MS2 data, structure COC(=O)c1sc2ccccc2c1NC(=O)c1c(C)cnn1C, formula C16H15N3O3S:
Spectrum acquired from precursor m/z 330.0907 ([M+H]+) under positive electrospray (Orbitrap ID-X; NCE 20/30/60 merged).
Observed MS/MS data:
msms = {330.0926: 0.29, 298.0655: (0.39, "C15H12N3O2S+"), 201.9958: (0.83, "C10H4NO2S+"), 174.0009: (0.04, "C9H4NOS+"), 164.0166: (0.03, "C8H6NOS+"), 146.0059: (0.17, "C8H4NS+"), 136.0215: 0.08, 123.0554: (1.00, "C6H7N2O+"), 68.0493: 0.02, 54.0337: 0.03}
